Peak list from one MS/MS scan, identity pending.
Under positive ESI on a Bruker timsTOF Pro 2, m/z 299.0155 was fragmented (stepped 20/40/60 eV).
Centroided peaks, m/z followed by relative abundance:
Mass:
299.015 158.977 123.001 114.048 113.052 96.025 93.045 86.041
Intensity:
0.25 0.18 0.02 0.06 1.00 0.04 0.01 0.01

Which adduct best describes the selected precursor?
[M+H]+
Neutral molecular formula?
C13H9Cl2FN2O
What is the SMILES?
O=C(Cc1ccc(Cl)cc1Cl)Nc1ccncc1F
Name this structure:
2-(2,4-dichlorophenyl)-N-(3-fluoropyridin-4-yl)acetamide
